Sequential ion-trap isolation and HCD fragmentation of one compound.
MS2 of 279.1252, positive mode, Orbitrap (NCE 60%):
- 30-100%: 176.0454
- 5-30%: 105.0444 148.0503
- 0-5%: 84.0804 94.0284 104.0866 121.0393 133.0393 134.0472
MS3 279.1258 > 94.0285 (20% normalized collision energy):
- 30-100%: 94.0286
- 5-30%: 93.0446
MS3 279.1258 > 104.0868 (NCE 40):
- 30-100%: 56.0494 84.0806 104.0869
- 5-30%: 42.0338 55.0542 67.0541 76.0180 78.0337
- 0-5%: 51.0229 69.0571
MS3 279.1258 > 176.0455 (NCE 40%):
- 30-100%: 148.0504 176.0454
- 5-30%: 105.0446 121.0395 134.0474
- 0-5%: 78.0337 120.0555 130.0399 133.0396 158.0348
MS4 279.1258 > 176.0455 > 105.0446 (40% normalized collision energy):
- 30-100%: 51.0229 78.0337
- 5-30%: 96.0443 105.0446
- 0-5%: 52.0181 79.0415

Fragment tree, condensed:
C13H16FN4O2+ -(C8H12FN3O)-> C5H4NO+
C13H16FN4O2+ -(C8H5N3O2)-> C5H11FN+
C13H16FN4O2+ -(C5H10FN)-> C8H6N3O2+ -(C2HNO2)-> C6H5N2+
{"adduct": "[M+H]+", "formula": "C13H15FN4O2", "smiles": "O=C1NCc2cc(NC(=O)N3CCCC(F)C3)cnc21"}
